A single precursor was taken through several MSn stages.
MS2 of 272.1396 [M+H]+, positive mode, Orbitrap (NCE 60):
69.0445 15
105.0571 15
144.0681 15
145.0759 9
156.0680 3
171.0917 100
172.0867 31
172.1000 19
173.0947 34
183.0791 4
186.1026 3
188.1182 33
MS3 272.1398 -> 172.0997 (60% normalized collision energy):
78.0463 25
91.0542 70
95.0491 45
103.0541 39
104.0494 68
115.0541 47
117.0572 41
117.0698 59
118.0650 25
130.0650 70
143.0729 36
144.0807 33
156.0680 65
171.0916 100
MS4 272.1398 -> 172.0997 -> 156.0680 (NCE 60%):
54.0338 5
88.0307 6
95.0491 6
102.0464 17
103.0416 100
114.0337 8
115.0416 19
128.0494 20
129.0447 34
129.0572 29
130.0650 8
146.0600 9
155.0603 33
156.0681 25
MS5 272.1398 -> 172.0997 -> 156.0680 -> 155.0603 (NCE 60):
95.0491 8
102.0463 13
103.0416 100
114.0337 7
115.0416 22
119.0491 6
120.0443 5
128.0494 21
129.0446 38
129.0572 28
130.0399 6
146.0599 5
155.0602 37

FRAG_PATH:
C15H18N3O2+ -(C4H6NO2)-> C11H12N2+ -(CH4)-> C10H8N2+ -(H)-> C10H7N2+
What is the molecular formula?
C15H17N3O2
SMILES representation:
CC(NC(=O)C1(O)CC1)c1ccc(-n2ccnc2)cc1
